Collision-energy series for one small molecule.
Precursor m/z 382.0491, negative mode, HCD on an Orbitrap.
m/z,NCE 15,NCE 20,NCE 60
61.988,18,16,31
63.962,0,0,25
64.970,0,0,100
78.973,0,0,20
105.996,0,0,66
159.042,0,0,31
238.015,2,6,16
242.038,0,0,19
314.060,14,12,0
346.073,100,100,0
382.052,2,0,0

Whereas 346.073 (C15H15F3NO3S-) is the most intense fragment under gentle conditions, 64.970 (HO2S-) prevails under harsh ones.
Adduct: [M+Cl]-
Formula: C15H16F3NO3S
Smiles: O=S(=O)(Cc1ccc(C(F)(F)F)cc1)NC(C)Cc1ccco1
